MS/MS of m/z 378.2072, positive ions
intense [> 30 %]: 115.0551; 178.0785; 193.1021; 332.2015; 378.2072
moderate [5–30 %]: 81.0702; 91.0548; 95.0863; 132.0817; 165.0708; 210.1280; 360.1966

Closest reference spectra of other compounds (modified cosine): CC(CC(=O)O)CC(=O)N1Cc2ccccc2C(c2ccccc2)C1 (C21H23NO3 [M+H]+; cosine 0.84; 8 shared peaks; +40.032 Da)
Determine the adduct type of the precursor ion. [M+H]+
Give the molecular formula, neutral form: C24H27NO3
Anything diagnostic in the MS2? 91.0548 = benzyl/tropylium
SMILES: O=C(O)C1CCC(CC(=O)N2Cc3ccccc3CC2c2ccccc2)CC1
What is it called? 4-[2-oxo-2-(3-phenyl-1,2,3,4-tetrahydroisoquinolin-2-yl)ethyl]cyclohexane-1-carboxylic acid
Instrument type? Bruker timsTOF Pro 2
CE: stepped 20/40/60 eV
Collision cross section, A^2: 193.3
